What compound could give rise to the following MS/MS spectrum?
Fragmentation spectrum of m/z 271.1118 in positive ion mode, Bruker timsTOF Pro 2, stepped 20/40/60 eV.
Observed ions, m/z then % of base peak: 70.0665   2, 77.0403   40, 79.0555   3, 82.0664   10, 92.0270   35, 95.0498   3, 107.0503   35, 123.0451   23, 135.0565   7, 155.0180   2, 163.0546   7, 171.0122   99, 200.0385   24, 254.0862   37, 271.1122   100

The [M+H]+ assignment implies a neutral mass of 271.1118 - 1.0073 = 270.1045 Da.
28 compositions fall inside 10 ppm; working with C12H18N2O3S (+2.6 ppm; RDBE 5).
Top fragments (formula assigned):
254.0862 C12H16NO3S+, loss of ammonia (H3N)
200.0385 C8H10NO3S+, loss of C4H9N
171.0122 C7H7O3S+, loss of C5H12N2
163.0546 C5H11N2O2S+, loss of C7H8O
107.0503 C7H7O+, loss of C5H12N2O2S
92.0270 C6H4O+, loss of C6H15N2O2S
82.0664 C5H8N+, loss of C7H11NO3S
Pieces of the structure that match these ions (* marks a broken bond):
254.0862 *CC1CCN(S(=O)(=O)c2ccc(OC)cc2)C1
171.0122 *S(=O)(=O)c1ccc(OC)cc1
163.0546 *S(=O)(=O)N1CCC(CN)C1
107.0503 *c1ccc(OC)cc1
Everything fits 1-[1-(4-methoxybenzenesulfonyl)pyrrolidin-3-yl]methanamine, C12H18N2O3S, SMILES COc1ccc(S(=O)(=O)N2CCC(CN)C2)cc1.
